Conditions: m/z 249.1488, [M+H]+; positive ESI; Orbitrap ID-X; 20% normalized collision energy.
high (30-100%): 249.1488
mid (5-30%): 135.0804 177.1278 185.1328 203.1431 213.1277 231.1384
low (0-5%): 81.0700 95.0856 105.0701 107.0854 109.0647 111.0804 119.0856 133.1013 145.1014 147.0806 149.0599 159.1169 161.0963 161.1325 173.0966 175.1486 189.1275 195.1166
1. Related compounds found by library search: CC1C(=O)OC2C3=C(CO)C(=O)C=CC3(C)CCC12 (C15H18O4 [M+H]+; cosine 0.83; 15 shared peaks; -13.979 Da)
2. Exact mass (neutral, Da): 248.1412
3. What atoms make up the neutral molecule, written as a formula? C15H20O3
4. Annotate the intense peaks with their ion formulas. 231.1384 C15H19O2+, 213.1277 C15H17O+, 185.1328 C14H17+
5. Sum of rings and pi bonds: 6
6. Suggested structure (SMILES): C=C(C(=O)O)C1CCC(C)C2CC(=O)C(C)=C2C1
7. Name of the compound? Rupestonic acid
